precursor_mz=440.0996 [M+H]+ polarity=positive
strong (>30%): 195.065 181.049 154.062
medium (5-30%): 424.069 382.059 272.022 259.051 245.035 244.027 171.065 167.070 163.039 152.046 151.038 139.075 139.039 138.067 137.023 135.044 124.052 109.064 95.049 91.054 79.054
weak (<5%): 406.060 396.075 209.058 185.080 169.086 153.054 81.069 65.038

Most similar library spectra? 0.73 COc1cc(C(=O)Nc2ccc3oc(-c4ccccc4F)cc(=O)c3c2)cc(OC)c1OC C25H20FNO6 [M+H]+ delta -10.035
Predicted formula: C22H18ClN3O5
Product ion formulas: 272.022 C13H7ClN3O2+, 195.065 C10H11O4+, 181.049 C9H9O4+, 163.039 C9H7O3+, 135.044 C8H7O2+
Structure, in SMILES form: c1(-c2cc(NC(=O)c3cc(OC)c(OC)c(OC)c3)ccc2Cl)nc2ncccc2o1
Instrument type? Orbitrap ID-X
CE: 60% (normalized)
